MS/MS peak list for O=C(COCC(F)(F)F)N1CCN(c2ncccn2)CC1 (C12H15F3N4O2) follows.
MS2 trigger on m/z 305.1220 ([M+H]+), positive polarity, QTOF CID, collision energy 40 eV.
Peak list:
79.030; 38
80.050; 50
95.061; 72
96.056; 114
108.057; 38
113.021; 595
122.072; 1000
134.072; 80
146.072; 57
148.088; 284
162.091; 36
163.098; 89
165.114; 96
177.114; 35
184.059; 352
210.075; 48
